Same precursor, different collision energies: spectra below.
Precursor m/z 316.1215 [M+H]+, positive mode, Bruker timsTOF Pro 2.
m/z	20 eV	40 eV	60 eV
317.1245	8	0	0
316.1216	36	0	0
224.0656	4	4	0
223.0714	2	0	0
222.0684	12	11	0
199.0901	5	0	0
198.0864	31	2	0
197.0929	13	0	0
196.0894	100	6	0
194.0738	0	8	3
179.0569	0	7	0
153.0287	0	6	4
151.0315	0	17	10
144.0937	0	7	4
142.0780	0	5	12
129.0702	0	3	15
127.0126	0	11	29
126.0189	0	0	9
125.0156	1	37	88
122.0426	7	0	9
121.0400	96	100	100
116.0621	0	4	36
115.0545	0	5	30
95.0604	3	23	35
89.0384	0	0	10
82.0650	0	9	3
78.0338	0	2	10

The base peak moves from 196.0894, C11H15ClN+, at the lowest energy to 121.0400, C6H5N2O+, at the highest.
FORMULA	C17H18ClN3O
NAME	2-(4-chlorophenyl)-N-(pyridin-4-yl)piperidine-1-carboxamide
SMILES	O=C(Nc1ccncc1)N1CCCCC1c1ccc(Cl)cc1
